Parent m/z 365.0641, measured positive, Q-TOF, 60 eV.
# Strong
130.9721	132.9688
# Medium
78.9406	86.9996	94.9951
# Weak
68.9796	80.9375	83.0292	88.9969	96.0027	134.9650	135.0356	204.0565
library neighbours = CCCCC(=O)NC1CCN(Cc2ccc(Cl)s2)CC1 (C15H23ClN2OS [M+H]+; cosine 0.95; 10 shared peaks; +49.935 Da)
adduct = [M+H]+
formula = C16H14ClFN4OS
fragments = 130.9721 C5H4ClS+, 94.9951 C5H3S+
rdbe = 11
groups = amide, benzene ring, thiophene, aryl fluoride, aryl chloride
smiles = Cc1nc(C(=O)N(C)Cc2ccc(Cl)s2)nn1-c1ccc(F)cc1
